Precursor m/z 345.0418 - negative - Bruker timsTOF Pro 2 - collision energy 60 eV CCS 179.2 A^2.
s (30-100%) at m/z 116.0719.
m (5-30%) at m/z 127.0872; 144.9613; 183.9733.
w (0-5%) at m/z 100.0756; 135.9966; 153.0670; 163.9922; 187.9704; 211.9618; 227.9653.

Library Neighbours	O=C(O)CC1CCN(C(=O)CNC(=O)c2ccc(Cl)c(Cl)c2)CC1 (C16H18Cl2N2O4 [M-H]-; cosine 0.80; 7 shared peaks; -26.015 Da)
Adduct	[M-H]-
Candidate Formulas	C14H16Cl2N2O4 (+1.1 ppm), C17H14O6S (-5.9 ppm), C9H16ClFN4O5S (-6.7 ppm), C10H20ClN2O5PS (-8.2 ppm), C13H7FN6O5 (+8.3 ppm); 123 CHNOPSFCl formulas within 10 ppm
Formula	C14H16Cl2N2O4
Fragments	183.9733 C8H4Cl2N-, 144.9613 C6H3Cl2-, 116.0719 C5H10NO2-
Smiles	CC(C)C(NC(=O)CNC(=O)c1ccc(Cl)c(Cl)c1)C(=O)O
